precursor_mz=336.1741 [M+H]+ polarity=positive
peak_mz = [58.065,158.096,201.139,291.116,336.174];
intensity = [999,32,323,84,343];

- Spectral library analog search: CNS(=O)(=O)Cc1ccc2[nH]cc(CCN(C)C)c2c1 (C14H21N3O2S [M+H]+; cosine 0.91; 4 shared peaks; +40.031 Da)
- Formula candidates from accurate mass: C17H25N3O2S (+0.2 ppm), C16H27ClFNO3 (+1.4 ppm), C15H27FNO4P (+1.9 ppm), C12H20F3N7O (-3.9 ppm); 17 CHNOPSFCl formulas within 5 ppm
- Which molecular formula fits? C17H25N3O2S
- Interpreted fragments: 291.116 C15H19N2O2S+; 201.139 C13H17N2+; 158.096 C11H12N+; 58.065 C3H8N+
- Compute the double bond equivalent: 7
- Identified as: Almotriptan
- Resolved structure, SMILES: CN(C)CCc1c[nH]c2ccc(CS(=O)(=O)N3CCCC3)cc12
- Instrument: Orbitrap ID-X
- Which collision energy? NCE 20%
